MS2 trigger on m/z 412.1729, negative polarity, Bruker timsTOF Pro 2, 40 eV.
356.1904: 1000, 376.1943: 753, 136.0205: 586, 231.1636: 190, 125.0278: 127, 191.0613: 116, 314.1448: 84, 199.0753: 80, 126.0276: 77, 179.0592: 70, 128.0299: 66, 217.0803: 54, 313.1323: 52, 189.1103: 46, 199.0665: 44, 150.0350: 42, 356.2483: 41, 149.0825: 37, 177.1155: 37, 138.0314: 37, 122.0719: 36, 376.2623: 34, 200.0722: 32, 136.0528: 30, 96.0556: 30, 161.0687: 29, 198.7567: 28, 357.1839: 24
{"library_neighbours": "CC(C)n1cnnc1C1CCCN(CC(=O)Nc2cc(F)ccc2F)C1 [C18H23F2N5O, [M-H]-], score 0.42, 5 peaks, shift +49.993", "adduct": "[M+Cl]-", "formula": "C19H25F2N5O", "precursor_ion": "C19H25ClF2N5O-", "fragments": "376.1943 C19H24F2N5O-; 356.1904 C19H23FN5O-; 136.0205 C7H3FNO-", "smiles": "CC(C(=O)Nc1cc(F)ccc1F)N1CCCC(c2nncn2C(C)C)C1"}
